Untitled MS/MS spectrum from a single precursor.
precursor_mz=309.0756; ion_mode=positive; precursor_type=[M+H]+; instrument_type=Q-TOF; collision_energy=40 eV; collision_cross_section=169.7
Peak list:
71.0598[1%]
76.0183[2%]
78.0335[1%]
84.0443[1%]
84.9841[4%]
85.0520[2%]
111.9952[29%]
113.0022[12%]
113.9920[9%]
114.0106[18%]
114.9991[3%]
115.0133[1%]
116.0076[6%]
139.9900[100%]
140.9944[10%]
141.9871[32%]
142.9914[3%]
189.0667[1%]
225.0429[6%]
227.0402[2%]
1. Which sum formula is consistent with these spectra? C13H13ClN4O3
2. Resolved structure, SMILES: Cc1nc(C2CN(C(=O)c3ccncc3Cl)CCO2)no1
3. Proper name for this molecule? 4-(3-chloropyridine-4-carbonyl)-2-(5-methyl-1,2,4-oxadiazol-3-yl)morpholine
